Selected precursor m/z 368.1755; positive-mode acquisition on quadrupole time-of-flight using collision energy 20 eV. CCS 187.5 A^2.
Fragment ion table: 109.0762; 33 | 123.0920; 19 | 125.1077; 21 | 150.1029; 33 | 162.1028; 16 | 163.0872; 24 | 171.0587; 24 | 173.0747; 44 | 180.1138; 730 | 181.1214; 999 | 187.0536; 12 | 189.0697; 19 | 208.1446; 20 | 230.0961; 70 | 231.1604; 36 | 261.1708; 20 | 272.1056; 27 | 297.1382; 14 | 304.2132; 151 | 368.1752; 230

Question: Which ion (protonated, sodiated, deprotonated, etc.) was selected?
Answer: [M+H]+
Question: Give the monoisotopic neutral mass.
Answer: 367.1678
Question: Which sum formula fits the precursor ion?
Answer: C16H26N5O3S+
Question: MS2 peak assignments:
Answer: 230.0961 C9H16N3O2S+; 180.1138 C9H14N3O+; 150.1029 C8H12N3+
Question: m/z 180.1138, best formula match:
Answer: C9H14N3O+
Question: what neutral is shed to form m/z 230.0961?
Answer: C7H10N2O
Question: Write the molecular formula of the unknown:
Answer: C16H25N5O3S
Question: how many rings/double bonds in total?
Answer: 7
Question: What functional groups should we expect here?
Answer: sulfonamide; morpholine; imidazole; pyrazole
Question: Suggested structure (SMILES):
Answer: S(=O)(=O)(c1cn(CC(C)C)cn1)N1CCOC(c2cnn(CC)c2)C1
Question: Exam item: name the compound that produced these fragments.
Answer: 2-(1-ethyl-1H-pyrazol-4-yl)-4-{[1-(2-methylpropyl)-1H-imidazol-4-yl]sulfonyl}morpholine
